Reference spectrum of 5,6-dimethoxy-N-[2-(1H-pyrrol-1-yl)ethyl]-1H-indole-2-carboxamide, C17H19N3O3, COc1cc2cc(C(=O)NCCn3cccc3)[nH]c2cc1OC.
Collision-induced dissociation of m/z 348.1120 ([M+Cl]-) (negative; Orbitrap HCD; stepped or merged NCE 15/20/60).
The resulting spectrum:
312.135|100 146.024|25 282.088|24 254.093|9 348.112|7 297.112|4 118.029|4 161.048|4
